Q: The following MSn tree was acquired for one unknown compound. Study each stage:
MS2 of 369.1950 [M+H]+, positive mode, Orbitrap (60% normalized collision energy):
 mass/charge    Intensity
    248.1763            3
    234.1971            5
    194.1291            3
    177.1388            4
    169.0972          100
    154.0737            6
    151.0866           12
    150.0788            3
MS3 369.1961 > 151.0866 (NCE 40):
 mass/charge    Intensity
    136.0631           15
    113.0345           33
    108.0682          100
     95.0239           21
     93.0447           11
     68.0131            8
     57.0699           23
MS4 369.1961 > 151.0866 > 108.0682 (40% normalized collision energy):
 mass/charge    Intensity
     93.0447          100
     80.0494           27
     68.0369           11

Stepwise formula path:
C17H29N4O3S+ -(C9H18N2O2S)-> C8H11N2O+ -(C2H3O)-> C6H8N2+
formula: C17H28N4O3S
smiles: CN=S1(=O)CCC2(CC1)CN(C(=O)c1nc[nH]c1C(C)(C)C)CCO2
